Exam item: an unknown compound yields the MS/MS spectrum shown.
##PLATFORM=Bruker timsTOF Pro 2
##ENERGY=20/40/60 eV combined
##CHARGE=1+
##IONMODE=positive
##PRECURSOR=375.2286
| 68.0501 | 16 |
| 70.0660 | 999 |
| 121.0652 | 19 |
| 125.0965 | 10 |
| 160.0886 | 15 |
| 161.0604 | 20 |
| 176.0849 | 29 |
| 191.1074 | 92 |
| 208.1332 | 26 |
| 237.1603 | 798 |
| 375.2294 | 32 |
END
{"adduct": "[M+H]+", "formula": "C21H30N2O4", "smiles": "COc1ccc(C2CCCN2C(=O)NC2C3CCOC3C2(C)C)c(OC)c1"}
